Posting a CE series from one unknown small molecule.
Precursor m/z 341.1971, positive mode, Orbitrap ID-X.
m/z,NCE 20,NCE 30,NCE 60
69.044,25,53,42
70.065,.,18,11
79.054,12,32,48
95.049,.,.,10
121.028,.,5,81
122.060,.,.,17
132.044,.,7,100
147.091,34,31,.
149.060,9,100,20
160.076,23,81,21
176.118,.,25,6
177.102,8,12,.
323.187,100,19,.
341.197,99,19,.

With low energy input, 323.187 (C19H23N4O+) is the prominent product ion; with high energy input, 132.044 (C8H6NO+) is.
{"adduct": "[M+H]+", "formula": "C19H24N4O2", "smiles": "O=C(NC1CC(Cn2cccn2)CC1O)c1ccc(C2CCC2)nc1"}
